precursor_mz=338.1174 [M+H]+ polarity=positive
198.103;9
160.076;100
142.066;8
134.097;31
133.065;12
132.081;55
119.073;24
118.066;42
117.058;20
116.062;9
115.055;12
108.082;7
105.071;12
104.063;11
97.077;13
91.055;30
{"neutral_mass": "337.1096", "candidate_formulas": "C15H19N3O4S (+1.5 ppm), C16H15N7S (-2.5 ppm), C18H18F3NS (-3.2 ppm), C13H16FN7OS (-5.9 ppm), C11H21ClN5O3P (+9.1 ppm); 68 CHNOPSFCl formulas within 10 ppm", "formula": "C15H19N3O4S", "fragments": "160.076 C10H10NO+, 134.097 C9H12N+, 132.081 C9H10N+, 119.073 C8H9N+, 118.066 C8H8N+, 117.058 C8H7N+, 97.077 C5H9N2+, 91.055 C7H7+", "smiles": "Cc1cnn(C)c1S(=O)(=O)N(C)c1cccc(CCC(=O)O)c1", "instrument": "Bruker timsTOF Pro 2", "collision_energy": "60 eV", "ccs": "167.0"}
